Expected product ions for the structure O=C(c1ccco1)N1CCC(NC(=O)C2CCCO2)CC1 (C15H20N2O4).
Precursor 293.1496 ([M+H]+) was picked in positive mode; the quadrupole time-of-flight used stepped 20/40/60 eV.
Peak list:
above 30% of base peak: m/z 95.0130, 293.1498, 178.0869
5-30%: m/z 195.1136, 124.0397, 71.0492, 225.1241
below 5%: m/z 127.0871
CCS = 166.0
